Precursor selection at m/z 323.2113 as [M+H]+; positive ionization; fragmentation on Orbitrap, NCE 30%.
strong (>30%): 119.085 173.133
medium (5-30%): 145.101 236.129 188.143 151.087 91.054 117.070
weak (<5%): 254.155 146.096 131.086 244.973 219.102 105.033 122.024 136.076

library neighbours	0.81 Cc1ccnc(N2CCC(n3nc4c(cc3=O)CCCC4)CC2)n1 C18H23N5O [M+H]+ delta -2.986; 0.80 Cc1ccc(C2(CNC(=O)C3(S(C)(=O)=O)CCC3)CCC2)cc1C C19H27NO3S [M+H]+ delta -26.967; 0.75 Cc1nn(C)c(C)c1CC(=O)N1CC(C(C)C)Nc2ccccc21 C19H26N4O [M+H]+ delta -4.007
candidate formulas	C11H24F2N8O (-0.3 ppm), C13H30N4O3S (+0.5 ppm), C21H26N2O (-1.5 ppm), C13H28ClFN6 (-2.4 ppm), C14H23FN8 (+3.3 ppm); 6 CHNOPSFCl formulas within 5 ppm
formula	C21H26N2O
diagnostic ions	91.054 = benzyl/tropylium
smiles	CCc1ccc(CC(C)(C)C=NNC(=O)Cc2ccccc2)cc1
